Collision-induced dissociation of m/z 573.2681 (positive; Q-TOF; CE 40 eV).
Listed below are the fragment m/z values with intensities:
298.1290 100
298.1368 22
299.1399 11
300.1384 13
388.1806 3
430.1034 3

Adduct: [2M+Na]+
Neutral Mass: 275.1382
Formula: C13H17N5O2
